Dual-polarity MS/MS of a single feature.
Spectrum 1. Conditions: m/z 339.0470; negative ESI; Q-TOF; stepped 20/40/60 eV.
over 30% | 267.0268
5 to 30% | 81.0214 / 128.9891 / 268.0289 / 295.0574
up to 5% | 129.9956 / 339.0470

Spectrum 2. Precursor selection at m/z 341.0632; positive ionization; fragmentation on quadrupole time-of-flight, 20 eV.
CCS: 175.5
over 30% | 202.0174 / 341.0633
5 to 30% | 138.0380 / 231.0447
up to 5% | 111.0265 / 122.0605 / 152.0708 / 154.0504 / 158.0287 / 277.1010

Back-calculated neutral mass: 340.0543 from 339.0470 as [M-H]-; 340.0559 from 341.0632 as [M+H]+.
What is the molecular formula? C14H16N2O4S2. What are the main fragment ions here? from the [M-H]- precursor, 295.0574 C13H15N2O2S2-; 267.0268 C11H11N2O2S2-; 128.9891 C4H3NO2S-. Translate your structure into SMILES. CCn1cc(S(=O)(=O)N2CCc3sccc3C2)cc1C(=O)O.
